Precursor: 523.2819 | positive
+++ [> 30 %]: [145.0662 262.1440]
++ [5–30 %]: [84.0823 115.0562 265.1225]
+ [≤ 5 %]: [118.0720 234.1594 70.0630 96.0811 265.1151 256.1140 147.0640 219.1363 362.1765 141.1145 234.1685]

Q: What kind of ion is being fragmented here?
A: [2M+H]+
Q: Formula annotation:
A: C15H19NO3
Q: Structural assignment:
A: CCN(C(=O)c1ccc2c(c1)CCC2)C(C)C(=O)O
Q: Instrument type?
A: Bruker timsTOF Pro 2
Q: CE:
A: stepped 20/40/60 eV
